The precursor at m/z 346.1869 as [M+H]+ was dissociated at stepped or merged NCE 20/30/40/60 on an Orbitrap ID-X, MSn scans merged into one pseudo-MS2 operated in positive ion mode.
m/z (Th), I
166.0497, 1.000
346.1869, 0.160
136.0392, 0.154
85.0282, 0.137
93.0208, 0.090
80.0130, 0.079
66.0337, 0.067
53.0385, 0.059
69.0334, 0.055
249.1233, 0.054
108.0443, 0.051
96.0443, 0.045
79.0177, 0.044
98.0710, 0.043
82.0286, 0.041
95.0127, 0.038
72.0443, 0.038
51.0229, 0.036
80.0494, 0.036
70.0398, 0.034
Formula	C17H23N5O3
Fragments	166.0497 C8H8NO3+, 136.0392 C7H6NO2+, 93.0208 C5H3NO+, 66.0337 C4H4N+, 53.0385 C4H5+
Smiles	CCn1cnnc1C1CCCCN1C(=O)c1ccc(OC)nc1OC
Name	3-[2-(4-ETHYL-4H-1,2,4-TRIAZOL-3-YL)PIPERIDINE-1-CARBONYL]-2,6-DIMETHOXYPYRIDINE
